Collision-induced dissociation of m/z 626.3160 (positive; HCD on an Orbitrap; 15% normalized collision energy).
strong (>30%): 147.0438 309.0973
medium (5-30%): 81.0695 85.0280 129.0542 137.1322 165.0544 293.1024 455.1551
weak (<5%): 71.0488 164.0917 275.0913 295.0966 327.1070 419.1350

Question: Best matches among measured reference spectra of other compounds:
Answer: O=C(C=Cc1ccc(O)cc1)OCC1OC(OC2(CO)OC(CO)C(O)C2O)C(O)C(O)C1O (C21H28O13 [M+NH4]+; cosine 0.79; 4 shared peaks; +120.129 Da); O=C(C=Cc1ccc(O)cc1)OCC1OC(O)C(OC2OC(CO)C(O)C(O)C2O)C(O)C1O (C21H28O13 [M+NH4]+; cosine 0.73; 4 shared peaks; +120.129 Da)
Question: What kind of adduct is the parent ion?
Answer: [M+NH4]+
Question: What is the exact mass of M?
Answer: 608.2833
Question: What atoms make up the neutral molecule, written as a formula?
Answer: C31H44O12
Question: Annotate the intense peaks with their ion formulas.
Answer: 309.0973 C15H17O7+; 293.1024 C15H17O6+; 147.0438 C9H7O2+
Question: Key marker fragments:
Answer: 147.0438 = coumaroyl acylium
Question: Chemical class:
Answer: Terpene glycosides
Question: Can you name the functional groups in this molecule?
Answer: ester, phenol, alcohol, glycoside, benzene ring, prenyl
Question: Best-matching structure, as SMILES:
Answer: CC(C)=CCCC(C)=CCOC1OC(CO)C(OC(=O)C=Cc2ccc(O)cc2)C(OC2OC(C)C(O)C(O)C2O)C1O
Question: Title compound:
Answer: ligurobustoside C
Question: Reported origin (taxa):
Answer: Ligustrum robustum, Ligustrum pricei
